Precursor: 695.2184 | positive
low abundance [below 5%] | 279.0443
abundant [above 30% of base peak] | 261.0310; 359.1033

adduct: [2M+Na]+
formula: C16H20N2O4S
fragments: 359.1033 C16H20N2NaO4S+
instrument: Bruker timsTOF Pro 2
collision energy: 60 eV
ccs: 257.3
